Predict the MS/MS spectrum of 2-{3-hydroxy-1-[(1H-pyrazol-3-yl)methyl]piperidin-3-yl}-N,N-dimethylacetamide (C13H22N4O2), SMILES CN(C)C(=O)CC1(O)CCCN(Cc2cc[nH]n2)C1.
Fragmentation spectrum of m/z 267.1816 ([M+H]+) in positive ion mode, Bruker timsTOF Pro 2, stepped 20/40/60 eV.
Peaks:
Peak m/z, Height
72.045, 0.059
80.050, 0.066
81.046, 0.734
96.081, 0.836
152.107, 0.113
162.103, 0.151
169.134, 0.211
176.119, 0.775
180.113, 0.063
204.114, 0.211
249.171, 1.000
267.182, 0.843
